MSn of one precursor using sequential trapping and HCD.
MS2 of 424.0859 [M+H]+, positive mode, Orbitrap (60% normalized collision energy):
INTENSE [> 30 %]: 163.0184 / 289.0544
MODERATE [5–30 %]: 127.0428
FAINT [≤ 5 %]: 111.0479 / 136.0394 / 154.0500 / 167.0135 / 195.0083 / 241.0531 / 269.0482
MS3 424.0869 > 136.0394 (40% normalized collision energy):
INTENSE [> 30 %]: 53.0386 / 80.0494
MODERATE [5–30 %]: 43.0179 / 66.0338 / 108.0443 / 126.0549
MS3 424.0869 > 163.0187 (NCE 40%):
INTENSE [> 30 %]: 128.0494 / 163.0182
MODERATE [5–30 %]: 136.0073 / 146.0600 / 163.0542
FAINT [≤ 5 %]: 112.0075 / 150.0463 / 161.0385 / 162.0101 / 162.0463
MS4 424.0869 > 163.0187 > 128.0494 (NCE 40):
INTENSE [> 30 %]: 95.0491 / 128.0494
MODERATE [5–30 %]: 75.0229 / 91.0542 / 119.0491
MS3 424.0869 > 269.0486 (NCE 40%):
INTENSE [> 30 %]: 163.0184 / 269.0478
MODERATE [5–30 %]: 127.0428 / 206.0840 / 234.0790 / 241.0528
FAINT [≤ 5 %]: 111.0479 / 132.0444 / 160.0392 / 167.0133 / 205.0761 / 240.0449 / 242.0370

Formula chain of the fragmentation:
C22H16ClFN3O3+ -(C15H10ClFN2O)-> C7H6NO2+
Q: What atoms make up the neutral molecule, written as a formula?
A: C22H15ClFN3O3
Q: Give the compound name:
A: N-{4-[(7-chloroquinolin-4-yl)oxy]-3-fluorophenyl}-6-methyl-2-oxo-1,2-dihydropyridine-3-carboxamide
Q: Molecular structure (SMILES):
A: Cc1ccc(C(=O)Nc2ccc(Oc3ccnc4cc(Cl)ccc34)c(F)c2)c(=O)[nH]1
